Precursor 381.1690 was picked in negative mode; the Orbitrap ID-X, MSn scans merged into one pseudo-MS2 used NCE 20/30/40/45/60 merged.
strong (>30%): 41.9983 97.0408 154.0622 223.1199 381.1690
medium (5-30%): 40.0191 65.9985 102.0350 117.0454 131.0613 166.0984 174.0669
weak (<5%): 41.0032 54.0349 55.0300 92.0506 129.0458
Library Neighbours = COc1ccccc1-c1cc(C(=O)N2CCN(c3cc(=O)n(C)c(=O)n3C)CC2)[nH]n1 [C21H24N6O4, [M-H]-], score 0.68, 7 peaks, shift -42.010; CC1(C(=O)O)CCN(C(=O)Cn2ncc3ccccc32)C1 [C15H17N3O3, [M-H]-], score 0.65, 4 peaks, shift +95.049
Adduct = [M-H]-
Formula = C19H22N6O3
Fragments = 223.1199 C10H15N4O2-; 154.0622 C6H8N3O2-; 131.0613 C8H7N2-; 97.0408 C4H5N2O-; 41.9983 CNO-
Rdbe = 12
Smiles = O=c1cc(N2CCC(NC(=O)Cn3cnc4ccccc43)C2)n(C)c(=O)n1C
